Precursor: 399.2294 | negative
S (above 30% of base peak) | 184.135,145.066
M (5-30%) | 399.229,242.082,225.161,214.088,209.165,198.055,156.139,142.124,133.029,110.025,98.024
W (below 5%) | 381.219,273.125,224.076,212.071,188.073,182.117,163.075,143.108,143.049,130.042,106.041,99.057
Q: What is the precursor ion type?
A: [M-H]-
Q: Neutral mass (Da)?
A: 400.2362
Q: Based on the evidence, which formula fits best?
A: C23H32N2O4
Q: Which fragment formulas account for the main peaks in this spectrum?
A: 184.135 C10H18NO2-, 156.139 C9H18NO-, 145.066 C10H9O-
Q: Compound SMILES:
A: CCc1oc2ccccc2c1C(=O)NC1CN(C(=O)C(C)C(CC)CC)CC1O
Q: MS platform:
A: Bruker timsTOF Pro 2
Q: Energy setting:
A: 40 eV
Q: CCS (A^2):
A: 209.5
